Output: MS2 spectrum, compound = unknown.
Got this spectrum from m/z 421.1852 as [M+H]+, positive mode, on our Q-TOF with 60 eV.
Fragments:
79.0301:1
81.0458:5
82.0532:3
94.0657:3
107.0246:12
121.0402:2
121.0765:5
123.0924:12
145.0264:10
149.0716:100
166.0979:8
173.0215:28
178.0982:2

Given [M+H]+, one obtains M = 421.1852 - 1.0073 = 420.1779 Da.
Mass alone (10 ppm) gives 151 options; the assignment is C21H23F3N4O2, error +1.5 ppm, RDBE 11.
Sub-formulas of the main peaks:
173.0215 C8H4F3O+, loss of C13H20N4O
166.0979 C8H12N3O+, loss of C13H12F3NO
145.0264 C7H4F3+, loss of C14H20N4O2
121.0765 C7H9N2+, loss of C14H15F3N2O2
Our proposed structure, O=C(NC1CCN(C(=O)c2ccccc2C(F)(F)F)CC1)c1cnc2n1CCCC2, matches the formula C21H23F3N4O2.
